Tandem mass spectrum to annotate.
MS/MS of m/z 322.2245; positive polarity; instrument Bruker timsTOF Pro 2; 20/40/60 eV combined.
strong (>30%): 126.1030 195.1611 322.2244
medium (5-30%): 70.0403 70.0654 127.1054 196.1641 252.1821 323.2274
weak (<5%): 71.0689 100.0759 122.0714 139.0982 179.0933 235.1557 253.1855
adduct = [M+H]+
neutral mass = 321.2165
precursor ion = C16H28N5O2+
formula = C16H27N5O2
rdbe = 6
smiles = C(C)(C)Cn1cnnc1C1CCCN1C(=O)CNC(=O)CCC
